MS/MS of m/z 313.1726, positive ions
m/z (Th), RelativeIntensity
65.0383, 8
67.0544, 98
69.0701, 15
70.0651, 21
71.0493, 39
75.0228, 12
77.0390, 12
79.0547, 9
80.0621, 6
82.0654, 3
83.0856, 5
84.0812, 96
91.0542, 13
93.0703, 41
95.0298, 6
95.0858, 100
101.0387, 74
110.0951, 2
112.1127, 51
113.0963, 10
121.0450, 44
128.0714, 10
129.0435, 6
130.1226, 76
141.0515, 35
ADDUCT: [M+H]+
FORMULA: C16H22F2N2O2
FRAGMENTS: 95.0858 C7H11+; 84.0812 C5H10N+; 67.0544 C5H7+
SMILES: O=C(NCCc1ccc(F)cc1F)N1CCCCC1CCO
INSTRUMENT: Bruker timsTOF Pro 2
COLLISION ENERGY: 60 eV
CCS: 168.1
